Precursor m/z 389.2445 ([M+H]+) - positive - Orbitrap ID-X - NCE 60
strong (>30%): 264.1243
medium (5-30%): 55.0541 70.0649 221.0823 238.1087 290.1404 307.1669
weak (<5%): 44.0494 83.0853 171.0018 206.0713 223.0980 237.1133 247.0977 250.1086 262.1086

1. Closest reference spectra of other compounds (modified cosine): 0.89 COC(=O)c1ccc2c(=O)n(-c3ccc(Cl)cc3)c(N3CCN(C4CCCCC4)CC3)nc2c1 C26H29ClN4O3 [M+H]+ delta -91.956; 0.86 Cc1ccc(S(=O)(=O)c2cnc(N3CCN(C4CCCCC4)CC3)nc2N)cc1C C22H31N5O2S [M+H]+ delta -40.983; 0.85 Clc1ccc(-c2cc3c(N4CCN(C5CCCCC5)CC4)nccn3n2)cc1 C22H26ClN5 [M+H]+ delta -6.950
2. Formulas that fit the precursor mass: C23H28N6 (-0.8 ppm), C21H37ClO4 (-2.1 ppm), C20H34F2N2OS (+3.2 ppm), C16H34F2N2O6 (-3.3 ppm), C19H36ClF3O2 (+4.2 ppm); 23 CHNOPSFCl formulas within 5 ppm
3. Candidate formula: C23H28N6
4. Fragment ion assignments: 307.1669 C17H19N6+; 290.1404 C17H16N5+; 264.1243 C15H14N5+; 70.0649 C4H8N+; 55.0541 C4H7+
5. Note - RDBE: 13
6. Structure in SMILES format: c1cc2c(N3CCNCC3)nc(-c3ccnc(NC4CCCCC4)c3)cc2cn1
